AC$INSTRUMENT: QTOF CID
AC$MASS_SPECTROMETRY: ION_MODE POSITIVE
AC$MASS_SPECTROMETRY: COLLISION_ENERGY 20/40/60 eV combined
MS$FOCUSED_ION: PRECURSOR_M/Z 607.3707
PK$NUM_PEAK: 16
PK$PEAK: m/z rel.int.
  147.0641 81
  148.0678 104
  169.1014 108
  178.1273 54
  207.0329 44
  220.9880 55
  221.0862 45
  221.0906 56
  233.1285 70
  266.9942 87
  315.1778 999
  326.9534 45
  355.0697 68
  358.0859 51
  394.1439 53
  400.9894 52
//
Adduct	[2M+Na]+
Formula	C15H24N4O2
Smiles	CC(C)C(NC(=O)C1CCN(C)C(=O)C1)c1nccn1C
Name	1-methyl-N-[2-methyl-1-(1-methyl-1H-imidazol-2-yl)propyl]-2-oxopiperidine-4-carboxamide
